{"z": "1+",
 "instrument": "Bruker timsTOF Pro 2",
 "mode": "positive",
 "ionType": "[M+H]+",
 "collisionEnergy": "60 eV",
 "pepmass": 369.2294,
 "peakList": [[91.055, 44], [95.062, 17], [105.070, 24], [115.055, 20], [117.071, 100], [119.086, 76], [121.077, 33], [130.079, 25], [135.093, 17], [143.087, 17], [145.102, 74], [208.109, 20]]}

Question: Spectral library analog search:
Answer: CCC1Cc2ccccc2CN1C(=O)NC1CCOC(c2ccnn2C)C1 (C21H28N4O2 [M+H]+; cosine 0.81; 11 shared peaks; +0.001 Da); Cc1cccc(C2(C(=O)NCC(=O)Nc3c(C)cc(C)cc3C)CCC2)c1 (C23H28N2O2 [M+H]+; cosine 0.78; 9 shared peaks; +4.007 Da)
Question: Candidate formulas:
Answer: C21H28N4O2 (+2.4 ppm), C17H36O6S (-3.1 ppm), C15H30F2N4O4 (-3.8 ppm), C13H33ClN8S (-4.4 ppm), C16H26F2N8 (-7.4 ppm); 40 CHNOPSFCl formulas within 10 ppm
Question: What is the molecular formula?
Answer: C21H28N4O2
Question: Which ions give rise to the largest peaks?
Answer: 145.102 C11H13+; 121.077 C7H9N2+; 119.086 C9H11+; 117.071 C9H9+; 91.055 C7H7+
Question: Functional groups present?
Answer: urea; benzene ring; pyrazole
Question: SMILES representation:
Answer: Cn1nccc1C1CC(NC(=O)N2CCCc3ccccc3CC2)CCO1
